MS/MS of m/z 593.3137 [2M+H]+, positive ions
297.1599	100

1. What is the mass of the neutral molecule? 296.1525
2. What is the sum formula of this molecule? C18H20N2O2
3. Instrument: Bruker timsTOF Pro 2
4. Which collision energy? 20 eV
5. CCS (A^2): 237.9
